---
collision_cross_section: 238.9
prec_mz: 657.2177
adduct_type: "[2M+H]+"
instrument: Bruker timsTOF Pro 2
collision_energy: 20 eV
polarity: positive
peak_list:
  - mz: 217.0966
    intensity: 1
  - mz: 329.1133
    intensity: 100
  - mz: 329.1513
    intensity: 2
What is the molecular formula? C17H16N2O5. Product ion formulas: 329.1133 C17H17N2O5+. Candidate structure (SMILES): CC1CC(NC(=O)c2ccc(C(=O)O)o2)C(=O)N1c1ccccc1.
